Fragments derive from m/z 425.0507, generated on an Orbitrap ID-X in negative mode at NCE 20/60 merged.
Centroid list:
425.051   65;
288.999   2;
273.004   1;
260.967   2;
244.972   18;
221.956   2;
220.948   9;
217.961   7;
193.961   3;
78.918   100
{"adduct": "[M-H]-", "formula": "C21H19BrN2O3", "smiles": "O=C(c1c[nH]c2ccc(Br)cc12)C1CCCN1C(=O)OCc1ccccc1"}
